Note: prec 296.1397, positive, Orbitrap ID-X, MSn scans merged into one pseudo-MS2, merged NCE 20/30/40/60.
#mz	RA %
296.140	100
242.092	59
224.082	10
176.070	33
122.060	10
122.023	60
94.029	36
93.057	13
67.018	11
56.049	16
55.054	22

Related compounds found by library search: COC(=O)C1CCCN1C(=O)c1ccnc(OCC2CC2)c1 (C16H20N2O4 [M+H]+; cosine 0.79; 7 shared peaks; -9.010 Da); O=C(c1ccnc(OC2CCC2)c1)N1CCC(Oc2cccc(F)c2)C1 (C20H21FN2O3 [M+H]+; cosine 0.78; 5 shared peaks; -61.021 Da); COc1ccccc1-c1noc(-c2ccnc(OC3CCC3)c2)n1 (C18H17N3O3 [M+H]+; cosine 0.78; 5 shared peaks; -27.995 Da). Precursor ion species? [M+H-H2O]+. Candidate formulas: C17H19N3O3 (+1.1 ppm), C10H25ClN5O2P (-1.4 ppm), C12H22F3N3OS (-1.9 ppm), C13H23F3NO2P (+3.6 ppm), C16H24ClNO3 (-4.7 ppm); 17 CHNOPSFCl formulas within 5 ppm. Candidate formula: C17H19N3O3. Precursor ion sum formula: C17H18N3O2+. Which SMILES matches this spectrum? O=C(NCC(O)c1ccccn1)c1ccnc(OCC2CC2)c1.
